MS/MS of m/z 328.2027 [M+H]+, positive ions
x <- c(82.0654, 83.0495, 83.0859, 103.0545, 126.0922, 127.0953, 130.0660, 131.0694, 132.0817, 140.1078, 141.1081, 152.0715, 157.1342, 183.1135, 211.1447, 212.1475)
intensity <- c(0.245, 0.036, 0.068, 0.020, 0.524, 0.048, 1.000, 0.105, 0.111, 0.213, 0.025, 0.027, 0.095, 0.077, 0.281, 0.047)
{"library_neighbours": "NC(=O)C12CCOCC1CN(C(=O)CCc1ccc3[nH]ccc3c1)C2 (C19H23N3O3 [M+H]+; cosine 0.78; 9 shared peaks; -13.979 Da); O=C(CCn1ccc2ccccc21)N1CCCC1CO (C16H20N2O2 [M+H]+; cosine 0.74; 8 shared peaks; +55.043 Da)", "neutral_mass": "327.1947", "candidate_formulas": "C14H28F3N3S (-0.6 ppm), C19H25N3O2 (+2.3 ppm), C9H23F2N9O2 (+3.5 ppm), C14H23F2N7 (-8.8 ppm), C13H30ClN3O4 (+9.0 ppm); 27 CHNOPSFCl formulas within 10 ppm", "formula": "C19H25N3O2", "smiles": "c12ccccc1ccn2CCC(=O)N1CCC(CC(=O)NC)CC1", "name": "2-{1-[3-(1H-indol-1-yl)propanoyl]piperidin-4-yl}-N-methylacetamide", "instrument": "Bruker timsTOF Pro 2", "collision_energy": "40 eV", "ccs": "173.2"}
